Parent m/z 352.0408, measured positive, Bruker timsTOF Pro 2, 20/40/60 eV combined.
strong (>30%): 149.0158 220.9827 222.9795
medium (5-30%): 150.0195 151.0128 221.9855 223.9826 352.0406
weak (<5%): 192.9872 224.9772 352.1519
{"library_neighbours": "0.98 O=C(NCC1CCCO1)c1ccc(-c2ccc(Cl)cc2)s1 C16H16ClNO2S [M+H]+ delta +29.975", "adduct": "[M+H]+", "candidate_formulas": "C16H14ClNO4S (+0.9 ppm), C12H15FNO6PS (-1.9 ppm), C10H9F3N5O4P (-2.6 ppm), C9H10F5N3O4S (+6.6 ppm), C17H12F3NS2 (-8.0 ppm); 118 CHNOPSFCl formulas within 10 ppm", "formula": "C16H14ClNO4S", "smiles": "c1cc(-c2cccc(Cl)c2)sc1C(=O)N1CCOC(C(=O)O)C1"}
